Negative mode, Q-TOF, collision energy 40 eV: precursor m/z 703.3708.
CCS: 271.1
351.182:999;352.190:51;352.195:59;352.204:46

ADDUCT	[2M-H]-
FORMULA	C20H24N4O2
